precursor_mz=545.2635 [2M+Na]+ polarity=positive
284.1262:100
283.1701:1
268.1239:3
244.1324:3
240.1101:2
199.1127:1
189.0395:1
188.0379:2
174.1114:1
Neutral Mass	261.1365
Formula	C15H19NO3
Fragments	284.1262 C15H19NNaO3+
Rdbe	7
Smiles	O=C(NC1CC2(C(=O)O)CC12)C1C2C3CCC(C3)C12
Instrument	Bruker timsTOF Pro 2
Collision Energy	60 eV
Ccs	226.2
